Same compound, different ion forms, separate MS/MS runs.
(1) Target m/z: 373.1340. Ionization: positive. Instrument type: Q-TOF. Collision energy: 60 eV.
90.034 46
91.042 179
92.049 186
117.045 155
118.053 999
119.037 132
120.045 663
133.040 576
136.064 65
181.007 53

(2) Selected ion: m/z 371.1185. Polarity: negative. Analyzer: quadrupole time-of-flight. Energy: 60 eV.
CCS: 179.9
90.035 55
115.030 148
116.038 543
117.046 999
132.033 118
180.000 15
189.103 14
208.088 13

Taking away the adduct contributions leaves 372.1267 from 373.1340 as [M+H]+; 372.1258 from 371.1185 as [M-H]-.
1. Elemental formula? C18H20N4O3S
2. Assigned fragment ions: from the [M+H]+ precursor, 133.040 C7H5N2O+; 120.045 C7H6NO+; 118.053 C7H6N2+; 92.049 C6H6N+; 91.042 C6H5N+
3. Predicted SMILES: CC(C)(C)NC(=O)c1ccc(NS(=O)(=O)c2c[nH]c3ncccc23)cc1
